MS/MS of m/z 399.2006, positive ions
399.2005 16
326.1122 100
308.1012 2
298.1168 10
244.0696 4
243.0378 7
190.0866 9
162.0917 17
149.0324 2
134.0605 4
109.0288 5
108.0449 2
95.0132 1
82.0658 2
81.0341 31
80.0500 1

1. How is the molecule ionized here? [M+H]+
2. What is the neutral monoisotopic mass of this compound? 398.1930
3. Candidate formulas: C14H31FN6O2S2 (-0.2 ppm), C19H25F3N4O2 (+0.9 ppm), C14H28F2N6O3S (+5.4 ppm), C15H21F3N10 (+7.7 ppm); 87 CHNOPSFCl formulas within 10 ppm
4. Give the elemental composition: C19H25F3N4O2
5. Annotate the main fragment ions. 326.1122 C15H15F3N3O2+; 298.1168 C14H15F3N3O+; 190.0866 C11H12NO2+; 162.0917 C10H12NO+; 81.0341 C5H5O+
6. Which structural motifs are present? amide, tertiary amine, piperidine, furan, pyrazole, trifluoromethyl
7. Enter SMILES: CCN(CC)Cc1ccc(C(=O)N2CCCC(n3ccc(C(F)(F)F)n3)C2)o1
8. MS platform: Bruker timsTOF Pro 2
9. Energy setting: stepped 20/40/60 eV
10. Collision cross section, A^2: 183.2
